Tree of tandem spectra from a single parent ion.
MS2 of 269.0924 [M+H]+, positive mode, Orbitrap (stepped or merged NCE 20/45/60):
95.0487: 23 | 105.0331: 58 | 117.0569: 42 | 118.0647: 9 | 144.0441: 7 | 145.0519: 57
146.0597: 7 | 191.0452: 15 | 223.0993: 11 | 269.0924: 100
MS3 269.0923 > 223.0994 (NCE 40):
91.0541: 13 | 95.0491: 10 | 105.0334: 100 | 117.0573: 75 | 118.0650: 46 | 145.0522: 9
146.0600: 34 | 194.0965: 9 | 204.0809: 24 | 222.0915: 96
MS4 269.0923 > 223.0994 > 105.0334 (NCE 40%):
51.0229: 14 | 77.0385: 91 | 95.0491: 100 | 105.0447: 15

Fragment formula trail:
C15H13N2O3+ -(NO2)-> C15H13NO+ -(C8H8N)-> C7H5O+
Formula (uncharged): C15H12N2O3. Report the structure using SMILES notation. O=C(C=CNc1cccc([N+](=O)[O-])c1)c1ccccc1.
